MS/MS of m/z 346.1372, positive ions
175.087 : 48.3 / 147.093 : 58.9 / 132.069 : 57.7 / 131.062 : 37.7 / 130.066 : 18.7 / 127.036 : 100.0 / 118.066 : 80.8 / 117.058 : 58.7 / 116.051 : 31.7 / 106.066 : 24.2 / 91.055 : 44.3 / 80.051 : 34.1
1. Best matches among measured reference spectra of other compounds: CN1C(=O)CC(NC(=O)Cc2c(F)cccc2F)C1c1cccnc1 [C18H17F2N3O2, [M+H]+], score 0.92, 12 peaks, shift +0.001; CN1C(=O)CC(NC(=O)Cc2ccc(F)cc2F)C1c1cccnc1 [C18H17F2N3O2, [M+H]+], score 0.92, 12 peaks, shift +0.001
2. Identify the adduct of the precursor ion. [M+H]+
3. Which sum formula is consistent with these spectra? C18H17F2N3O2
4. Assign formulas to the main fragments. 127.036 C7H5F2+
5. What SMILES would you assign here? CN1C(=O)CC(NC(=O)Cc2cc(F)ccc2F)C1c1cccnc1
6. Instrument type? Bruker timsTOF Pro 2
7. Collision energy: 60 eV
8. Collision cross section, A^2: 183.3
